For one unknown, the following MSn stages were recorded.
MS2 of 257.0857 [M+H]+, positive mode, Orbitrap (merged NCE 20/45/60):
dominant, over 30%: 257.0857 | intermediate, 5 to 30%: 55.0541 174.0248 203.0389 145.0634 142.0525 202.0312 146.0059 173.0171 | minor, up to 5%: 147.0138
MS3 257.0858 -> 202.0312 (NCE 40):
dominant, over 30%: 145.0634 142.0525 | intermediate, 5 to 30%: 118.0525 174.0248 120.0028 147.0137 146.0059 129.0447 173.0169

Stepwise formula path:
C13H13N4S+ -(C4H7)-> C9H6N4S+
1. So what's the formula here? C13H12N4S
2. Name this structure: Rbin-1
3. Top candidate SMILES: C=C(C)CSc1nnc2c(n1)[nH]c1ccccc12
